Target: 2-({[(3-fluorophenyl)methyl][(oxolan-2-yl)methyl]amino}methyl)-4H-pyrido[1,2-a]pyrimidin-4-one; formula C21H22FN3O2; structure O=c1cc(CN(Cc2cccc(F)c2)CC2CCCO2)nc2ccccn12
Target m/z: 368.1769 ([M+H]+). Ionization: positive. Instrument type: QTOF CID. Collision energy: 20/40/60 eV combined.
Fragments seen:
30-100%: [368.1778 [C21H23FN3O2+]	109.0453 [C7H6F+]	159.0559]
5-30%: [267.0931 [C16H12FN2O+]	132.0684 [C8H8N2+]	131.0610	239.0986	259.1320 [C14H17N3O2+]	188.0824	83.0293	174.0667 [C9H8N3O+]]
0-5%: [146.0728]
CCS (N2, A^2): 180.0
